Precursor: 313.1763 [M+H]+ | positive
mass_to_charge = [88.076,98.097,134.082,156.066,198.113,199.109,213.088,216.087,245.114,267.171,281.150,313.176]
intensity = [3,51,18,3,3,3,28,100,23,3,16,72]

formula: C15H24N2O5
precursor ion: C15H25N2O5+
neutral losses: CH4O (methanol) to 281.150
smiles: COCCN(CC(=O)O)C(=O)C1CC(=O)N(C2CCCC2)C1
instrument: Bruker timsTOF Pro 2
collision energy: 20 eV
ccs: 171.9
